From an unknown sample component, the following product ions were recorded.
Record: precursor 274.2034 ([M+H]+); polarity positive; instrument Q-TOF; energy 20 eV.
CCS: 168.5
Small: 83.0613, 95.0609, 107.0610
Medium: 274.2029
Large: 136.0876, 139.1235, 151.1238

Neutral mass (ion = [M+H]+): 274.2034 - 1.0073 = 273.1961 Da.
5 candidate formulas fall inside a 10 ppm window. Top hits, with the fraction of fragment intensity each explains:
C12H24FN5O -1.3 ppm, 48%
C15H23N5 +2.8 ppm, 99%
C14H28ClN3 -3.9 ppm, 32%
C12H27N5S -9.5 ppm, 48%
Assigned: C15H23N5; ppm error +2.8; rings + double bonds 7.
Taking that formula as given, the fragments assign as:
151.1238 C9H15N2+, loss of C6H9N3
139.1235 C8H15N2+, loss of C7H9N3
136.0876 C7H10N3+, loss of C8H14N2
The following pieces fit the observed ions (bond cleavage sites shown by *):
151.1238 *Cc1cn(CCCC)nc1C
139.1235 *c1cn(CCCC)nc1C
136.0876 *CNc1nc(C)cc(C)n1
Formula C15H23N5 - structure CCCCn1cc(CNc2nc(C)cc(C)n2)c(C)n1.
